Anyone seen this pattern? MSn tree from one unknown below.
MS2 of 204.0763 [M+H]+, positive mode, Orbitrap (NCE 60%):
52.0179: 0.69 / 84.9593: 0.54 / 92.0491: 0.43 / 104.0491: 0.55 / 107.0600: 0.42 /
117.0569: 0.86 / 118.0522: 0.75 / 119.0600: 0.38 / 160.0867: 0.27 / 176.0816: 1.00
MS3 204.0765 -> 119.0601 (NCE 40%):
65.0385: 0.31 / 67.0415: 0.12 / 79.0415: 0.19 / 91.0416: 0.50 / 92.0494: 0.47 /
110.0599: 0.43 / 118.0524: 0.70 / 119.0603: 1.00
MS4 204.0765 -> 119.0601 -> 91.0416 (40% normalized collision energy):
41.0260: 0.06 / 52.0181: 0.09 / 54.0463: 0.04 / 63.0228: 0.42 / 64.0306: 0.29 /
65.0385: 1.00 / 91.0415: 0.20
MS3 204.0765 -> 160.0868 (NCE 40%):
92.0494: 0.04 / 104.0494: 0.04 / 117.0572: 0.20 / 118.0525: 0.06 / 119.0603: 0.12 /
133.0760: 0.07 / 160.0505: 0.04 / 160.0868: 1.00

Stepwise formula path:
C10H10N3O2+ -(CO2)-> C9H10N3+
Formula: C10H9N3O2
Smiles: Cn1cc(-c2cncc(C(=O)O)c2)cn1
